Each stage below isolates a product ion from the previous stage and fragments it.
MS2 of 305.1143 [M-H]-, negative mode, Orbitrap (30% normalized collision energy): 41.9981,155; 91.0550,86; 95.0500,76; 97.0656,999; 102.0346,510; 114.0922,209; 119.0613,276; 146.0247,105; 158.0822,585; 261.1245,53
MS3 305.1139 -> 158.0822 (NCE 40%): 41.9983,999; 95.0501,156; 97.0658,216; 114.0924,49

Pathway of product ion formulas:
C15H17N2O5- -(C8H5NO2)-> C7H12NO3-
- Elemental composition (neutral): C15H18N2O5
- Top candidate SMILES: O=C(O)CCCCCC(=O)NN=Cc1ccccc1C(=O)O
- Proposed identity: IDE1
